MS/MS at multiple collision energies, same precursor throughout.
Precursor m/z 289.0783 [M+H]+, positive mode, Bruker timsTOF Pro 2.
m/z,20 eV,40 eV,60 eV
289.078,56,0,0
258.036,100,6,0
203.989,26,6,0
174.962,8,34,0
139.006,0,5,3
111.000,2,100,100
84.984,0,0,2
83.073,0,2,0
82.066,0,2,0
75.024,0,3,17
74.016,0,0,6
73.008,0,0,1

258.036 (C11H13ClNO2S+) is most intense at low collision energy but is overtaken by 111.000 (C6H4Cl+) at high collision energy.
Question: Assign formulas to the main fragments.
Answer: 258.036 C11H13ClNO2S+, 203.989 C7H7ClNO2S+, 174.962 C6H4ClO2S+, 111.000 C6H4Cl+, 75.024 C6H3+
Question: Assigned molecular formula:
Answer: C12H17ClN2O2S
Question: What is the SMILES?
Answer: CNC1CCCN(S(=O)(=O)c2cccc(Cl)c2)C1
